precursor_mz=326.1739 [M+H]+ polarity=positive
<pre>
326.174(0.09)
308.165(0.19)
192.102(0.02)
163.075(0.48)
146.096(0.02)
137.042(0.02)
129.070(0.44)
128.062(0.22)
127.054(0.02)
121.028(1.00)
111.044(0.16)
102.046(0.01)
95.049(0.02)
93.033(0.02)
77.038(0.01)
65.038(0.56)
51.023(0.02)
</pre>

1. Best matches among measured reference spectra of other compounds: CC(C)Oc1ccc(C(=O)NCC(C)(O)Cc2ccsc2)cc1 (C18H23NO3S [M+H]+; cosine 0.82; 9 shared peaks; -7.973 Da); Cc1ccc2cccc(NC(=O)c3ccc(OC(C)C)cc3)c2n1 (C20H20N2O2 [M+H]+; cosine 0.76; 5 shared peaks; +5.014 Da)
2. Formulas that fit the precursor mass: C15H23F4NO2 (+0.4 ppm), C14H24N5O2P (-0.4 ppm), C12H27N3O5S (-1.6 ppm), C20H23NO3 (-3.6 ppm); 16 CHNOPSFCl formulas within 5 ppm
3. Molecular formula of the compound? C20H23NO3
4. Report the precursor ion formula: C20H24NO3+
5. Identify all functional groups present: amide; alcohol; benzene ring
6. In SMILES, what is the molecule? CC(C)Oc1ccc(C(=O)NCC2(O)Cc3ccccc3C2)cc1
7. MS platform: Orbitrap ID-X, MSn scans merged into one pseudo-MS2
8. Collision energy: stepped or merged NCE 15/20/40/60
